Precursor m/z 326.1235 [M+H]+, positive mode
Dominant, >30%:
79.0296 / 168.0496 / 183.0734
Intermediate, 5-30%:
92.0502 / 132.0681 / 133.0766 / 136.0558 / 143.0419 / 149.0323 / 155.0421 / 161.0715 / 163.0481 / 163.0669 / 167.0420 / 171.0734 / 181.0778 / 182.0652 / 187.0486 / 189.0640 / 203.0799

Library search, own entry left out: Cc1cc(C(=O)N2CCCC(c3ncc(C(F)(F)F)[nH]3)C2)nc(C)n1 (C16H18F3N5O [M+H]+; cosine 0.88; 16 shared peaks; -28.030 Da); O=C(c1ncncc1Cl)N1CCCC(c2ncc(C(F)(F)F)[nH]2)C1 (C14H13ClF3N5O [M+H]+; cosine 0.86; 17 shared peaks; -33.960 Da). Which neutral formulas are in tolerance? C15H19NO7 (+0.2 ppm), C13H21F2NO4S (+0.9 ppm), C9H20N5O6P (+3.4 ppm), C8H16F5N5O3 (-3.4 ppm), C14H14F3N5O (+3.6 ppm); 44 CHNOPSFCl formulas within 10 ppm. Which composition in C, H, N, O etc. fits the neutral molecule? C14H14F3N5O. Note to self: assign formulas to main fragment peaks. 187.0486 C8H6F3N2+, 163.0669 C9H8FN2+, 149.0323 C5H4F3N2+, 143.0419 C6H5F2N2+, 79.0296 C4H3N2+. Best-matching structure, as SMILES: O=C(c1cnccn1)N1CCCC(c2ncc(C(F)(F)F)[nH]2)C1. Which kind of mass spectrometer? Bruker timsTOF Pro 2. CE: 60 eV. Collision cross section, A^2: 167.7.
